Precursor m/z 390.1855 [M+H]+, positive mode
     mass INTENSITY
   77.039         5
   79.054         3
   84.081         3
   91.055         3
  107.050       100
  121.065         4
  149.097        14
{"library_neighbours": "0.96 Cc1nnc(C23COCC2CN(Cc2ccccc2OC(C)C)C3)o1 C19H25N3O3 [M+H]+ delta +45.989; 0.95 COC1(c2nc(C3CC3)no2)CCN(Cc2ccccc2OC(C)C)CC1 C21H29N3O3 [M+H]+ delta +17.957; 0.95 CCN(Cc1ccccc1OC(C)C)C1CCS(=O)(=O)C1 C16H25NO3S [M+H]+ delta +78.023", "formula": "C20H27N3O3S", "precursor_ion": "C20H28N3O3S+", "fragments": "149.097 C10H13O+, 121.065 C8H9O+, 107.050 C7H7O+, 79.054 C6H7+, 77.039 C6H5+", "rdbe": "9", "smiles": "CC(C)Oc1ccccc1CNc1ncccc1S(=O)(=O)N1CCCCC1", "name": "3-(piperidine-1-sulfonyl)-N-{[2-(propan-2-yloxy)phenyl]methyl}pyridin-2-amine", "instrument": "Bruker timsTOF Pro 2", "collision_energy": "40 eV", "ccs": "191.6"}
